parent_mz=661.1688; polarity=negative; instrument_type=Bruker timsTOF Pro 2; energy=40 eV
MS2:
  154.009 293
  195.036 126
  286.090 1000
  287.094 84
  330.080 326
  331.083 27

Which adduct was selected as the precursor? [2M-H]-
Give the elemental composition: C17H17NO4S
Q: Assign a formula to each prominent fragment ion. 330.080 C17H16NO4S-, 286.090 C16H16NO2S-, 154.009 C7H6O2S-
What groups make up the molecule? carboxylic acid; aniline nitrogen; sulfonamide; benzene ring
SMILES: O=C(O)Cc1ccc(S(=O)(=O)Nc2ccc3c(c2)CCC3)cc1
State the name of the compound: 2-{4-[(2,3-dihydro-1H-inden-5-yl)sulfamoyl]phenyl}acetic acid
